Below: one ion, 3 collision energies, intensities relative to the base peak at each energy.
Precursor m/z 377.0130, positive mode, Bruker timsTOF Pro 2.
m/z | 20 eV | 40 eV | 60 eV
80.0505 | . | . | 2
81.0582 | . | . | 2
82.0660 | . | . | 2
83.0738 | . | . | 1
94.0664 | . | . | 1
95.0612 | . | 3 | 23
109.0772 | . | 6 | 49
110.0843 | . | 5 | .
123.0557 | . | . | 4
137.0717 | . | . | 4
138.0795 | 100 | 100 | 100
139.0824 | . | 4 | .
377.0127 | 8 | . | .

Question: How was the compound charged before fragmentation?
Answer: [M+H]+
Question: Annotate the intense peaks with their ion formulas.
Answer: 138.0795 C7H10N2O+; 109.0772 C6H9N2+; 95.0612 C5H7N2+
Question: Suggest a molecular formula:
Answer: C14H14Cl2N2O4S
Question: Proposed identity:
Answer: 2,5-dichloro-N-(1,4-dimethyl-2-oxo-1,2-dihydropyridin-3-yl)-4-methoxybenzene-1-sulfonamide
Question: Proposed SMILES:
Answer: COc1cc(Cl)c(S(=O)(=O)Nc2c(C)ccn(C)c2=O)cc1Cl
